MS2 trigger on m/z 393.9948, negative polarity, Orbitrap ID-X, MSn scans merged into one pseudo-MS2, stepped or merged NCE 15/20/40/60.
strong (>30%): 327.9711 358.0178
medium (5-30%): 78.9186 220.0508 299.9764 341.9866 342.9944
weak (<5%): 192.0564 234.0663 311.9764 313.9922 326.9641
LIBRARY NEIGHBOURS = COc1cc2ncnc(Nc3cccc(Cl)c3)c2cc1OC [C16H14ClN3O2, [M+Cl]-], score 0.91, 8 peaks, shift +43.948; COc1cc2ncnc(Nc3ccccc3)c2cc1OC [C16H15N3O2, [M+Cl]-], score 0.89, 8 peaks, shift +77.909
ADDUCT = [M+Cl]-
FORMULA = C16H14BrN3O2
FRAGMENTS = 358.0178 C16H13BrN3O2-; 342.9944 C15H10BrN3O2-; 327.9711 C14H7BrN3O2-; 299.9764 C13H7BrN3O-; 78.9186 Br-
DIAGNOSTIC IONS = 78.9186 = bromide
CLASS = Organoheterocyclic compounds > Diazanaphthalenes > Benzodiazines
SMILES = COc1cc2ncnc(Nc3cccc(Br)c3)c2cc1OC
